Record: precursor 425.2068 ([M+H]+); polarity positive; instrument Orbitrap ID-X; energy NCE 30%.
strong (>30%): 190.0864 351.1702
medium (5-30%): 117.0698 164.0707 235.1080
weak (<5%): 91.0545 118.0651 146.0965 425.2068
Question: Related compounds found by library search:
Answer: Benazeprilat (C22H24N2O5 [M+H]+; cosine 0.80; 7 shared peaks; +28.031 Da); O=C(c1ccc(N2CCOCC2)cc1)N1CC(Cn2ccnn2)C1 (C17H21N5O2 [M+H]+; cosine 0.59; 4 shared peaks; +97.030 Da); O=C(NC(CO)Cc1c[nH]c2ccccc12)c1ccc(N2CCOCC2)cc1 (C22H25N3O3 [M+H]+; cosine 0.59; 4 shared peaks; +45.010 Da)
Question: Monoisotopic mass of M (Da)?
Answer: 424.1998
Question: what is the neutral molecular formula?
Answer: C24H28N2O5
Question: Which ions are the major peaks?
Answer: 351.1702 C21H23N2O3+; 235.1080 C12H15N2O3+; 190.0864 C11H12NO2+; 164.0707 C9H10NO2+; 117.0698 C9H9+
Question: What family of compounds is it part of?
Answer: Carboxylic acids and derivatives / Amino acids, peptides, and analogues
Question: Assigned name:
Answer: benazepril
Question: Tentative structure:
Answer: O=C(OCC)C(CCc1ccccc1)NC1CCc2ccccc2N(CC(=O)O)C1=O
